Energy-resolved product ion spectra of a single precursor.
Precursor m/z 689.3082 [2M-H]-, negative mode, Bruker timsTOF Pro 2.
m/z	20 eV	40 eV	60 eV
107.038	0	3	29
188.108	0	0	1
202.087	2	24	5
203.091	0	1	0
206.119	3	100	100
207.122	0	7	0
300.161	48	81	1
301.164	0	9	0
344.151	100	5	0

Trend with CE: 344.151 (C19H22NO5-) dominant early, 206.119 (C12H16NO2-) dominant late.
Fragments: 344.151 C19H22NO5-; 300.161 C18H22NO3-; 206.119 C12H16NO2-; 202.087 C12H12NO2-; 107.038 C6H5NO-
Formula: C19H23NO5
Smiles: O=C(O)C1(C(=O)Nc2ccc(OC3CCCCC3O)cc2)CC=CC1
Name: 1-[(4-{[(1R,2R)-2-hydroxycyclohexyl]oxy}phenyl)carbamoyl]cyclopent-3-ene-1-carboxylic acid
